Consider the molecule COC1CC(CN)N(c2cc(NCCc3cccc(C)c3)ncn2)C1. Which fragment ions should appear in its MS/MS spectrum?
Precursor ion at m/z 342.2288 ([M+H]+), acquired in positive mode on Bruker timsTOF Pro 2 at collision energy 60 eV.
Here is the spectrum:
(119.086 100) [C9H11+]
(191.106 70) [C10H13N3O+]
(91.055 46) [C7H7+]
(135.068 42) [C6H7N4+]
(117.071 40) [C9H9+]
(253.146 32) [C15H17N4+]
(269.140 23) [C15H17N4O+]
(149.084 17) [C7H9N4+]
(241.146 17) [C14H17N4+]
(219.125 14) [C11H15N4O+]
(147.067 11) [C7H7N4+]
(180.114 9) [C9H14N3O+]
CCS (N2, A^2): 181.9
